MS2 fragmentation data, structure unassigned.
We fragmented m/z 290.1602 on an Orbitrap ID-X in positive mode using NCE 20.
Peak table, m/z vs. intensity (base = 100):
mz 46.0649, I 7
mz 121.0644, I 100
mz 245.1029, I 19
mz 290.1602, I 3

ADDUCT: [M+H]+
FORMULA: C14H19N5O2
SMILES: COc1ccccc1Cn1cc(CNC(=O)N(C)C)nn1
